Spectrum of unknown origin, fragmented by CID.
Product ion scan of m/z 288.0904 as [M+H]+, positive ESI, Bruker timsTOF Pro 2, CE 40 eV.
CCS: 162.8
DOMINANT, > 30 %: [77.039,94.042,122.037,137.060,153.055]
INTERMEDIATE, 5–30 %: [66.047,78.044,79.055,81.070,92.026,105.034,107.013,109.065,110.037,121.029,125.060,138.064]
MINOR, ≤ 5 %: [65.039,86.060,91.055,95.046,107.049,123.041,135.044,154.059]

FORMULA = C12H17NO5S
SMILES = COc1ccc(S(=O)(=O)N2CC(CO)C2)cc1OC
